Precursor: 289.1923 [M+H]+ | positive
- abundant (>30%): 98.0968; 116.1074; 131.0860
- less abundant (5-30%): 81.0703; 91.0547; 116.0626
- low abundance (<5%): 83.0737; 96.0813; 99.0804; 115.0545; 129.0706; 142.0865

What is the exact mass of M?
288.1838
Suggest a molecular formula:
C17H24N2O2
What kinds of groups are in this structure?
alcohol, urea, benzene ring, pyrrolidine
What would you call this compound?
N-[(2,3-dihydro-1H-inden-5-yl)methyl]-2-(hydroxymethyl)-3-methylpyrrolidine-1-carboxamide
Deduced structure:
CC1CCN(C(=O)NCc2ccc3c(c2)CCC3)C1CO
Which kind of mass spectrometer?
Bruker timsTOF Pro 2
Which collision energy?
40 eV
